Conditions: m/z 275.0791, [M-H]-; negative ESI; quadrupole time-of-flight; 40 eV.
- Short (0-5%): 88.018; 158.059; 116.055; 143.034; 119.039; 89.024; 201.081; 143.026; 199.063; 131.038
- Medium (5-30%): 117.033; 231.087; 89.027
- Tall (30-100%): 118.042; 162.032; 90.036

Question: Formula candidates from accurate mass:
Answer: C11H20Cl2F2O (+1.6 ppm), C12H12N4O4 (+1.9 ppm), C15H11F3N2 (-3.8 ppm), C10H17N2O5P (-4.1 ppm); 33 CHNOPSFCl formulas within 10 ppm
Question: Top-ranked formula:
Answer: C12H12N4O4
Question: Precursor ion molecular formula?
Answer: C12H11N4O4-
Question: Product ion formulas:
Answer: 231.087 C11H11N4O2-; 118.042 C6H4N3-
Question: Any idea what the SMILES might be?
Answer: O=C(O)C1COCCN1C(=O)c1ccc2[nH]nnc2c1
